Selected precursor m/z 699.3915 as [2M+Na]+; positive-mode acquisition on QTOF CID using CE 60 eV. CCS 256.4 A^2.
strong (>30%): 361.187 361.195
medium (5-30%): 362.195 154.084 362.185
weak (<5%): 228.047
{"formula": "C18H27FN2O3", "fragments": "154.084 C6H13NNaO2+", "smiles": "COCC1CN(C(=O)NC(c2cccc(F)c2)C(C)(C)C)CCO1"}
